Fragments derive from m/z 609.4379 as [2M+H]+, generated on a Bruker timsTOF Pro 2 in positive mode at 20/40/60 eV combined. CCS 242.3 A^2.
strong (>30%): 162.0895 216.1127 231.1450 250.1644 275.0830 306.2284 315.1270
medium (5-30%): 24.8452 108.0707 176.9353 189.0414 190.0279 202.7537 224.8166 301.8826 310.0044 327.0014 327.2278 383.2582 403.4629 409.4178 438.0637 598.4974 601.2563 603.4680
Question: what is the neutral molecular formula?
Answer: C18H28N2O2
Question: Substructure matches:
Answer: amide, secondary amine, benzene ring
Question: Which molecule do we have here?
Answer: N-methyl-3-{2-[(2,2,5,5-tetramethyloxolan-3-yl)amino]ethyl}benzamide
Question: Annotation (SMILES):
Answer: CNC(=O)c1cccc(CCNC2CC(C)(C)OC2(C)C)c1
